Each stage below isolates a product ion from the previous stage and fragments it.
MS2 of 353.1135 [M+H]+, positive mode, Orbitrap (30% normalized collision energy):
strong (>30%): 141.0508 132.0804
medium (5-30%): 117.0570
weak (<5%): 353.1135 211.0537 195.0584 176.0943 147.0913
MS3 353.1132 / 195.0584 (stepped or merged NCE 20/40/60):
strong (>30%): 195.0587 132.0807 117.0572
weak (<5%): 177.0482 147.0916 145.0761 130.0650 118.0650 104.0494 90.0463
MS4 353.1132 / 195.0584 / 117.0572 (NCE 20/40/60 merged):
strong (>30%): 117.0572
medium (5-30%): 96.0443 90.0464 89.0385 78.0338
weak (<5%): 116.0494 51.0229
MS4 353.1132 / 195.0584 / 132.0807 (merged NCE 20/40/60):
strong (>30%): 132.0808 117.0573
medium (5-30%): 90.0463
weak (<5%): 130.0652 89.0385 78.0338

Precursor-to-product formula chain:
C17H19F2N2O2S+, minus C8H8F2O gives C9H11N2OS+, minus CH4NOS gives C8H7N+
C17H19F2N2O2S+, minus C8H8F2O gives C9H11N2OS+, minus HNOS gives C9H10N+
{"formula": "C17H18F2N2O2S", "smiles": "O=S(=O)(Cc1ccc(C(F)F)cc1)NCC1(c2ccccn2)CC1", "name": "1-[4-(difluoromethyl)phenyl]-N-{[1-(pyridin-2-yl)cyclopropyl]methyl}methanesulfonamide"}
